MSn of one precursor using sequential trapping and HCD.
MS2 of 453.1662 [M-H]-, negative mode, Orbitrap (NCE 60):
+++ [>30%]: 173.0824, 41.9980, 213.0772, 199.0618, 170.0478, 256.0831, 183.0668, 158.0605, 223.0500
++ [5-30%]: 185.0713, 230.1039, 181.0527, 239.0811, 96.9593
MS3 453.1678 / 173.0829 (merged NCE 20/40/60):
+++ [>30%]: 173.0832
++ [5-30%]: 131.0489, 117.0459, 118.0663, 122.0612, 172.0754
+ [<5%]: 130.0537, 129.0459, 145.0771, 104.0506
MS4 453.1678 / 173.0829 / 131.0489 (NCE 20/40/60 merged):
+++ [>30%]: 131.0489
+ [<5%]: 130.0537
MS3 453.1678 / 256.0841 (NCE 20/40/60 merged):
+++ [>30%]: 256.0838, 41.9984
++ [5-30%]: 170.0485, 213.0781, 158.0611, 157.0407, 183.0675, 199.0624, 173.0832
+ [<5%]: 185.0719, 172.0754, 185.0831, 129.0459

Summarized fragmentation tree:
C25H21N6O3-, minus C16H12N2O3 gives C9H9N4-, minus C2H4N gives C7H5N3-
C25H21N6O3-, minus C13H11NO gives C12H10N5O2-
Write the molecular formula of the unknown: C25H22N6O3. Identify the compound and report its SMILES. Cc1nc(-c2ccc(NC(=O)CN3C(=O)NC(C)(c4ccc5ccccc5c4)C3=O)cc2)n[nH]1.
